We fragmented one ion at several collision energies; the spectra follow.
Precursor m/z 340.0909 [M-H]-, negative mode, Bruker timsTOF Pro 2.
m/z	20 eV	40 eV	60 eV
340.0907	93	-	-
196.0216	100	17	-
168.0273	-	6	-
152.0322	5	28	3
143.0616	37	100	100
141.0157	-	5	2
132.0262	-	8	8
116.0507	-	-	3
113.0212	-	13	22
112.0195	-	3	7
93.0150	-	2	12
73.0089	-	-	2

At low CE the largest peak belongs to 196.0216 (C9H4F2NO2-); by high CE, 143.0616 (C9H7N2-) is largest.
Annotate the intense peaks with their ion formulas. 196.0216 C9H4F2NO2-, 152.0322 C8H4F2N-, 143.0616 C9H7N2-, 113.0212 C6H3F2-, 93.0150 C6H2F-
Formula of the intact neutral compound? C18H13F2N3O2
Structure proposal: c1cc(NC(=O)CNC(=O)c2ccc(F)c(F)c2)cc2cccnc12
